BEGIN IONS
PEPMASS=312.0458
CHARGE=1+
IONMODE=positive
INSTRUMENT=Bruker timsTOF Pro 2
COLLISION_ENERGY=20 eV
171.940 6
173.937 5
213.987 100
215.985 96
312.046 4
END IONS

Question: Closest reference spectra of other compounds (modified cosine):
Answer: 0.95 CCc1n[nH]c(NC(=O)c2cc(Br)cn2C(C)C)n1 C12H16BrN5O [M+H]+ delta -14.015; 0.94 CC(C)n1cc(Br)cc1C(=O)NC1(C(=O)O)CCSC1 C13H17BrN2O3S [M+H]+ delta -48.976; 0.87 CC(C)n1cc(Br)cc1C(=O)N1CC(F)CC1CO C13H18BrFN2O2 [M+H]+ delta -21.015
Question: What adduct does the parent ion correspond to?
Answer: [M+H]+
Question: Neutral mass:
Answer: 311.0382
Question: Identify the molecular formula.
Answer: C11H14BrN5O
Question: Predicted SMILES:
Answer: Cc1nc(NC(=O)c2cc(Br)cn2C(C)C)n[nH]1
